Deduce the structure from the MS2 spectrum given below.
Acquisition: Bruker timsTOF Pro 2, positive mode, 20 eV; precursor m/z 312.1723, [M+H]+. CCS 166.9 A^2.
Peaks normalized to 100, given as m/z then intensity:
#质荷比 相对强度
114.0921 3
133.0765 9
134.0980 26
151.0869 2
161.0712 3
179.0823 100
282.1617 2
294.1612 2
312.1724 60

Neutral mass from [M+H]+: 312.1723 - 1.0073 = 311.1650 Da.
Got 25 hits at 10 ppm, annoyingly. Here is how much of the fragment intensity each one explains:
C8H22FN9OS -0.6 ppm, 92%
C15H22FN3O3 +1.6 ppm, 100%
C13H27FNO4P -3.7 ppm, 90%
C14H27ClFNO3 -4.3 ppm, 90%
C8H19F2N9O2 +6.6 ppm, 92%
Looks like C15H22FN3O3 is the answer: fragments fit, +1.6 ppm, RDBE 6.
Which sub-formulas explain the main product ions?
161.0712 C9H9N2O+, loss of C6H14FNO2
134.0980 C6H13FNO+, loss of C9H10N2O2
133.0765 C8H9N2+, loss of C7H14FNO3
So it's O=C(c1c[nH]nc1C1CCOCC1)N1CCCC(F)(CO)C1, which fits C15H22FN3O3.
